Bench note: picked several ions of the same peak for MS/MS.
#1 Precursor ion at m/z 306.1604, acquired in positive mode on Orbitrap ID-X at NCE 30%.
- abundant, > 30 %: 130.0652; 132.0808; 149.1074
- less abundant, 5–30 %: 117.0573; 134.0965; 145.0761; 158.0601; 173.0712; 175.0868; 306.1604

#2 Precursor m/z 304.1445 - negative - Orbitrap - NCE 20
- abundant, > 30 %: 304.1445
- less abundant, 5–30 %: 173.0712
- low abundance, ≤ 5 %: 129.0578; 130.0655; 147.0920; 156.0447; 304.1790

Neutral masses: 305.1531 from 306.1604 as [M+H]+; 305.1518 from 304.1445 as [M-H]-.
1. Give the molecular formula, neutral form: C19H19N3O
2. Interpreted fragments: from the [M+H]+ precursor, 173.0712 C10H9N2O+; 158.0601 C10H8NO+; 149.1074 C9H13N2+; 132.0808 C9H10N+; 130.0652 C9H8N+
3. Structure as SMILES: O=C(Cc1c[nH]c2ccccc12)NN=Cc1ccc(C)cc1C
